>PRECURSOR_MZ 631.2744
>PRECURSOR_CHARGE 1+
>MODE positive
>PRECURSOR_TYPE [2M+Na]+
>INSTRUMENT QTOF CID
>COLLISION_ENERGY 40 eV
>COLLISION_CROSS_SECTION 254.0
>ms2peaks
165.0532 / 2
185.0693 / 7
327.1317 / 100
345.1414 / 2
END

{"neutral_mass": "304.1423", "formula": "C16H20N2O4", "fragments": "327.1317 C16H20N2NaO4+; 185.0693 C9H10N2NaO+", "rdbe": "8", "smiles": "CCOc1ccc(C#N)cc1NC(=O)CC(C)(C)CC(=O)O", "name": "4-[(5-cyano-2-ethoxyphenyl)carbamoyl]-3,3-dimethylbutanoic acid"}
